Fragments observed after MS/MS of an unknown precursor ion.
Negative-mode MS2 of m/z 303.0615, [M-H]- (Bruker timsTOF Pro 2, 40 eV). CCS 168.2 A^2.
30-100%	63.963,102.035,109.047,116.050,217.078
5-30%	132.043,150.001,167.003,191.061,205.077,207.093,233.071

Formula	C15H13FN2O2S
Groups	nitrile; sulfonamide; benzene ring; aryl fluoride
Smiles	N#Cc1cccc(CNS(=O)(=O)Cc2ccccc2F)c1
